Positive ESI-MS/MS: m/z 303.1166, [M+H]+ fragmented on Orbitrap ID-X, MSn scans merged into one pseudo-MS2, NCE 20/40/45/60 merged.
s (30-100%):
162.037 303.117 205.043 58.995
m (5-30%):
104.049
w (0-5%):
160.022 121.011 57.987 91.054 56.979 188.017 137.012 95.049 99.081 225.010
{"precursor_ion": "C16H19N2O2S+", "formula": "C16H18N2O2S", "smiles": "CC1(NC(=O)c2cnc(-c3ccccc3)s2)CCOCC1"}
